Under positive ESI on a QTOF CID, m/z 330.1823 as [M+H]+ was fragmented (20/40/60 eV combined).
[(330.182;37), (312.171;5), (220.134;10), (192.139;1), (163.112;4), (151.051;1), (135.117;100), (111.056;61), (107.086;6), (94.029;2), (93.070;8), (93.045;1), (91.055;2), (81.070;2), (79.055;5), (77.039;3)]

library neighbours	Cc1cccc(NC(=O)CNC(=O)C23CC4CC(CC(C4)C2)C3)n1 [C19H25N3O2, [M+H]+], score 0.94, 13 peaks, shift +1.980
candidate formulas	C18H23N3O3 (+3.3 ppm), C9H28N7O2PS (-3.8 ppm), C10H27N5O5S (+5.3 ppm), C13H24ClN7O (+5.9 ppm), C15H25ClFN5 (-9.8 ppm); 35 CHNOPSFCl formulas within 10 ppm
formula	C18H23N3O3
fragments	220.134 C13H18NO2+; 135.117 C10H15+; 111.056 C5H7N2O+; 107.086 C8H11+; 93.070 C7H9+
smiles	O=C(CNC(=O)C12CC3CC(CC(C3)C1)C2)Nc1ncccc1O
name	2-[(adamantan-1-yl)formamido]-N-(3-hydroxypyridin-2-yl)acetamide
